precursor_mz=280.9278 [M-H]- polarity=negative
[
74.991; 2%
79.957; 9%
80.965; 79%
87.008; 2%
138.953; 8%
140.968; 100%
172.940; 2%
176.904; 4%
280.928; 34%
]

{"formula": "C4H10O6S4", "groups": "sulfonic acid", "smiles": "OS(=O)(=O)CCSSCCS(=O)(=O)O", "instrument": "Orbitrap ID-X", "collision_energy": "stepped or merged NCE 20/30/60"}
